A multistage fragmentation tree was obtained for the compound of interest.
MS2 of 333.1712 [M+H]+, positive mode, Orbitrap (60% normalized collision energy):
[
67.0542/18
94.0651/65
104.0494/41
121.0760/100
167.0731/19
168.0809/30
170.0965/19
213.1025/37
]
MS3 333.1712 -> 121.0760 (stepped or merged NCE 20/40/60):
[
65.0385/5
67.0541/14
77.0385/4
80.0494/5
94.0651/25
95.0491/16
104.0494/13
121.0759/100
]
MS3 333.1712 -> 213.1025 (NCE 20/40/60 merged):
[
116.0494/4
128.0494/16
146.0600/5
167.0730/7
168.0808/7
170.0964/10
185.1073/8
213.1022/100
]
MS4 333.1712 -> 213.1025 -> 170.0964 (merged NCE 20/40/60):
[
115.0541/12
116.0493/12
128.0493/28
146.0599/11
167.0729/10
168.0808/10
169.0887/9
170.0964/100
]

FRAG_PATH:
C20H21N4O+ -(C13H12N2O)-> C7H9N2+
C20H21N4O+ -(C7H8N2)-> C13H13N2O+ -(CHNO)-> C12H12N+
Formula: C20H20N4O
Smiles: O=C(NC1CCc2nc[nH]c2C1)c1cc(C2CC2)nc2ccccc12
